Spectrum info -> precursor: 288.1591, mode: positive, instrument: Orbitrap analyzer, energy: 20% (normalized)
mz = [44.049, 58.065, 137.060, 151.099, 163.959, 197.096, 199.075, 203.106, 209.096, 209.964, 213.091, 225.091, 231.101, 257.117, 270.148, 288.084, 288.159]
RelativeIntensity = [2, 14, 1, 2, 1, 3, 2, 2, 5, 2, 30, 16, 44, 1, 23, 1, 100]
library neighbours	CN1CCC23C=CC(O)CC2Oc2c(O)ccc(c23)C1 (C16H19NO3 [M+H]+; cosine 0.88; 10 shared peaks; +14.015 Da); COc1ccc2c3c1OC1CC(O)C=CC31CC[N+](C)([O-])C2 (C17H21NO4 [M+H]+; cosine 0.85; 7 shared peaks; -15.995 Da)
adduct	[M+H]+
candidate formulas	C17H21NO3 (-1.1 ppm), C8H23FN5O3P (-1.5 ppm), C11H22N5O2P (+2.5 ppm); 11 CHNOPSFCl formulas within 5 ppm
formula	C17H21NO3
fragments	270.148 C17H20NO2+, 231.101 C14H15O3+, 225.091 C15H13O2+, 213.091 C14H13O2+, 209.096 C15H13O+, 58.065 C3H8N+
class	Alkaloids and derivatives > Amaryllidaceae alkaloids > Galanthamine-type amaryllidaceae alkaloids
np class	Alkaloids; Tyrosine alkaloids
smiles	COc1ccc2c3c1OC1CC(O)C=CC31CCN(C)C2
name	galanthamine
main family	Amaryllidaceae
